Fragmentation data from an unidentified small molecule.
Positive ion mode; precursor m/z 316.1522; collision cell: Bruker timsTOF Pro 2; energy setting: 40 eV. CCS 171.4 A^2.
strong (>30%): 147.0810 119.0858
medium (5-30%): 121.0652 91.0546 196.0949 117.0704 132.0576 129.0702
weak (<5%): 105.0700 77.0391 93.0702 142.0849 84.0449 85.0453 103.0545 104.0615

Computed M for [M+H]+: 316.1522 - 1.0073 = 315.1449
Formula: C16H20F3NO2, +1.0 ppm, RDBE 6 (one of 37 candidates at 10 ppm).
Proposed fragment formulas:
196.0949 C8H13F3NO+, loss of C8H8O
129.0702 C10H9+, loss of C6H12F3NO2
121.0652 C8H9O+, loss of C8H12F3NO
119.0858 C9H11+, loss of C7H10F3NO2
117.0704 C9H9+, loss of C7H12F3NO2
105.0700 C8H9+, loss of C8H12F3NO2
93.0702 C7H9+, loss of C9H12F3NO2
91.0546 C7H7+, loss of C9H14F3NO2; benzyl/tropylium
77.0391 C6H5+, loss of C10H16F3NO2; phenyl
Cleavage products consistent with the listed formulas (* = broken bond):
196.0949 *CC(*)C(=O)NCC(C)(C)C(F)(F)F
121.0652 *Cc1cc(C)ccc1O*
119.0858 *CCc1cc(C)ccc1*
117.0704 *CCc1cc(C)ccc1*
What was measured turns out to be Cc1ccc2c(c1)CCC(C(=O)NCC(C)(C)C(F)(F)F)O2, i.e. C16H20F3NO2.
